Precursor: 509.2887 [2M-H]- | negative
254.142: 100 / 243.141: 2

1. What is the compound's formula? C13H21NO4
2. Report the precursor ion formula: C26H41N2O8-
3. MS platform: Bruker timsTOF Pro 2
4. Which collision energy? 40 eV
5. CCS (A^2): 235.9
